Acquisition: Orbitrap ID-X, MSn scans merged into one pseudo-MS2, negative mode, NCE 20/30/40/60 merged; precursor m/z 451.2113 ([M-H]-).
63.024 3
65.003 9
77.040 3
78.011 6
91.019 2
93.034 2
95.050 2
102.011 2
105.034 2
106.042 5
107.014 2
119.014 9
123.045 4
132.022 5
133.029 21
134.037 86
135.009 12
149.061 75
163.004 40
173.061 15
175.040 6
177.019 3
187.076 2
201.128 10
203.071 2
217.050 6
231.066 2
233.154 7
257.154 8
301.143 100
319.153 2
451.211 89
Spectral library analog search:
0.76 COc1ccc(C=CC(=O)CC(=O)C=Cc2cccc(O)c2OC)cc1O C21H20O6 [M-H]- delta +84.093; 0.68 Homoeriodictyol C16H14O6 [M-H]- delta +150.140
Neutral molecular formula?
C27H32O6
Which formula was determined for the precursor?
C27H31O6-
Name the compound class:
Flavans
Biosynthetic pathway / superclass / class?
Shikimates and Phenylpropanoids / Flavonoids
Present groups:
ketone; phenol; methoxy; benzene ring; prenyl
Can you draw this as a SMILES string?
Oc1ccc(C2CC(=O)c3c(OC)cc(O)c(CC(CC=C(C)C)C(=C)C)c3O2)c(OC)c1
What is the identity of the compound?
(2S)-2'-methoxykurarinone
Documented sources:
Sophora flavescens, Megaselia flavescens
